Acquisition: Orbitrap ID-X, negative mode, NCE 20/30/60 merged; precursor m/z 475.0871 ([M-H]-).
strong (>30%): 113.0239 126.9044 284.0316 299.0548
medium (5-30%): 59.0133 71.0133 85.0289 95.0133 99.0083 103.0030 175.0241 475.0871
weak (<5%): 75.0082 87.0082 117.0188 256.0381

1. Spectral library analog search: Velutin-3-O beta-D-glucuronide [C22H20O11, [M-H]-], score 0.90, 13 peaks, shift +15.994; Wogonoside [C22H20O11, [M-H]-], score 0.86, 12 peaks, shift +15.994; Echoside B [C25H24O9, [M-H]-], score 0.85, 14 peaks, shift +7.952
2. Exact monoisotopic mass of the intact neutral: 476.0955
3. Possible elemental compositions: C14H23F2N4O8PS (+0.3 ppm), C21H17N8O2PS (+2.3 ppm), C22H20O12 (-2.3 ppm), C12H24ClF3N4O8S (-2.5 ppm); 232 CHNOPSFCl formulas within 5 ppm
4. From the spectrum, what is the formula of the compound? C22H20O12
5. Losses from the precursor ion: C6H8O6 (an anhydro-hexuronic acid) to 299.0548
6. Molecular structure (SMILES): C1(Oc2cc(O)c3c(=O)cc(-c4ccc(OC)c(O)c4)oc3c2)OC(C(=O)O)C(O)C(O)C1O
7. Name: DiosMetin 7-O-beta-D-Glucuronide
